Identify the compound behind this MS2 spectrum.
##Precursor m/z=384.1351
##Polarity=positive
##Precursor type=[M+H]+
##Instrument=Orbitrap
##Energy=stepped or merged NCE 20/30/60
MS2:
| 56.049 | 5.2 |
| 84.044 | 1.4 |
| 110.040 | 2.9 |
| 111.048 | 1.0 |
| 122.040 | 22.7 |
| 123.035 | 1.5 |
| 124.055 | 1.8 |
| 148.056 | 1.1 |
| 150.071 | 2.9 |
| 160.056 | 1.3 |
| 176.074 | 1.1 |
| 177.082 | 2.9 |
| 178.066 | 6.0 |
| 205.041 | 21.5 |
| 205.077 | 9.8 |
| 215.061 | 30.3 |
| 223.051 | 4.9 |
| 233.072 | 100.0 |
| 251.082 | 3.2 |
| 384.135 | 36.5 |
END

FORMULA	C20H18FN3O4
SMILES	CCOc1cn(-c2ccc(F)cc2)nc1C(=O)Nc1ccc2c(c1)OCCO2
